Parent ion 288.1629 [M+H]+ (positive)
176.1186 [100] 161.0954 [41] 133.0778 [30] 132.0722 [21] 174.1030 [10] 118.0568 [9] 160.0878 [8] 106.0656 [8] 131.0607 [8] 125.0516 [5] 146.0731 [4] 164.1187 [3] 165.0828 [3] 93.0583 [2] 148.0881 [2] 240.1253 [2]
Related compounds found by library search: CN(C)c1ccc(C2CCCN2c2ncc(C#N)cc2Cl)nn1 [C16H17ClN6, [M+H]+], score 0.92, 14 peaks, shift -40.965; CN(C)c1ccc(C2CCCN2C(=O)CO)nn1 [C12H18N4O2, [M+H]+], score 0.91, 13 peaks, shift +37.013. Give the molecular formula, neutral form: C15H18FN5. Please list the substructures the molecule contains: pyridine; pyrrolidine; aryl fluoride. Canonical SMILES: CN(C)c1ccc(C2CCCN2c2ncccc2F)nn1. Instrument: Bruker timsTOF Pro 2. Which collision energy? 40 eV. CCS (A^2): 162.4.
